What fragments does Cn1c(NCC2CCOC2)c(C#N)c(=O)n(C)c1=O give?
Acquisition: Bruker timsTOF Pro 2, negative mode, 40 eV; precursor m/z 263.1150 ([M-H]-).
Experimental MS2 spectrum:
64.0078; 25 | 65.0159; 5 | 79.0308; 13 | 149.0723; 100 | 150.0302; 3 |
177.0420; 32 | 179.0572; 2 | 192.0655; 2 | 263.1153; 10
Ion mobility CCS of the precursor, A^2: 161.1
